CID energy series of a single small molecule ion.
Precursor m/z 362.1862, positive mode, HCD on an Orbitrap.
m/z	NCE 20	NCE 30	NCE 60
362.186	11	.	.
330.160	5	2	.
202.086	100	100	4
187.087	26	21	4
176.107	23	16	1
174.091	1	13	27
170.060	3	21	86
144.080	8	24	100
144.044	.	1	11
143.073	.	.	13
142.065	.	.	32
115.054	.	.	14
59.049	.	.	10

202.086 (C12H12NO2+) dominates at low energy and 144.080 (C10H10N+) at high energy.
1. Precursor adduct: [M+H]+
2. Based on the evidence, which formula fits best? C22H23N3O2
3. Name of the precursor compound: N-[2-(1H-indol-3-yl)ethyl]-1-(2-methoxyethyl)-1H-indole-2-carboxamide
4. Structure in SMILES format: COCCn1c(C(=O)NCCc2c[nH]c3ccccc23)cc2ccccc21
